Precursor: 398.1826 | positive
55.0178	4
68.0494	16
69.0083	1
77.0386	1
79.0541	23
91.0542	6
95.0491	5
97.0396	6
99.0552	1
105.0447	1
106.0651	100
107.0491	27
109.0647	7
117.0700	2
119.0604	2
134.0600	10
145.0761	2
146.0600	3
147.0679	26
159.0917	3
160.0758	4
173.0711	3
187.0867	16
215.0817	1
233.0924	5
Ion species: [M+H]+. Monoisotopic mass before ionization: 397.1750. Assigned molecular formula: C20H23N5O4. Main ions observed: 147.0679 C9H9NO+; 106.0651 C7H8N+; 79.0541 C6H7+. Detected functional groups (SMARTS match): amide, lactam, alcohol, benzene ring, pyrrolidine. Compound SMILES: CCc1nnc(C2CC(O)CN2C(=O)C2=NN(c3cccc(C)c3)C(=O)CC2)o1. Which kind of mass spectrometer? Orbitrap ID-X. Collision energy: NCE 60%.
